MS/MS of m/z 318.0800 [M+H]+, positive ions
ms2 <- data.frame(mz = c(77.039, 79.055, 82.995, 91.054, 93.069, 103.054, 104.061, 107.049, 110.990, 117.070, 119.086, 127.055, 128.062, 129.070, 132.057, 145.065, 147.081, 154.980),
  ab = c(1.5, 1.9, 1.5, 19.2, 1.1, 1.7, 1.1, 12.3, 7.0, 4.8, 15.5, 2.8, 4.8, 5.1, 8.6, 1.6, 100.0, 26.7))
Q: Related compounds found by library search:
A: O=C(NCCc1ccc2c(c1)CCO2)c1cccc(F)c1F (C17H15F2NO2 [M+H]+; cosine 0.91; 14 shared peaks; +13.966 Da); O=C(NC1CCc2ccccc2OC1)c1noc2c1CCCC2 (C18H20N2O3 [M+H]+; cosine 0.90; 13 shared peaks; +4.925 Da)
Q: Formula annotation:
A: C16H15NO4S
Q: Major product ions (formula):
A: 154.980 C6H3O3S+; 147.081 C10H11O+; 91.054 C7H7+
Q: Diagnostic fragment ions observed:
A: 107.049 = hydroxybenzyl, 91.054 = benzyl/tropylium
Q: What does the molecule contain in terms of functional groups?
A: carboxylic acid; amide; benzene ring; thiophene
Q: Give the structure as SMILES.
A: C(=O)(O)c1ccc(C(=O)NCCc2ccc3c(c2)CCO3)s1
Q: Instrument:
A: Bruker timsTOF Pro 2
Q: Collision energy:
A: 40 eV
Q: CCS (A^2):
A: 172.8
